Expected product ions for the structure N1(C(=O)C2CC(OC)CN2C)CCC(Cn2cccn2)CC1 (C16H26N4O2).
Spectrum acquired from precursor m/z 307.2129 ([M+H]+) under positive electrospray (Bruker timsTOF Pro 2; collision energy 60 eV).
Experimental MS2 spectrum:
67.0423:8[C4H5N+] 80.0498:3[C5H6N+] 82.0657:100[C5H8N+] 114.0918:11[C6H12NO+]
